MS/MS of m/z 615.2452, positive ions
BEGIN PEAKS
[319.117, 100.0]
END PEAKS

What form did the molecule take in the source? [2M+Na]+. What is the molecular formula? C16H16N4O2. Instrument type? Bruker timsTOF Pro 2. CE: 20 eV. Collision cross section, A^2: 247.4.
